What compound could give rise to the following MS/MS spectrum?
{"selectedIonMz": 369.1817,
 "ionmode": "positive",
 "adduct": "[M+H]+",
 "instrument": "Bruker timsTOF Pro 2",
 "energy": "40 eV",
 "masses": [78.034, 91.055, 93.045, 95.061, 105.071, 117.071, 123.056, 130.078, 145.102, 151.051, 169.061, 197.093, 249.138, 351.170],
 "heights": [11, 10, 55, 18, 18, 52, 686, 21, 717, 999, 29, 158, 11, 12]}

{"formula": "C21H24N2O4", "name": "ethyl 2-{2-oxo-3-[2-(5,6,7,8-tetrahydronaphthalen-2-yl)acetamido]-1,2-dihydropyridin-1-yl}acetate", "smiles": "CCOC(=O)Cn1cccc(NC(=O)Cc2ccc3c(c2)CCCC3)c1=O"}
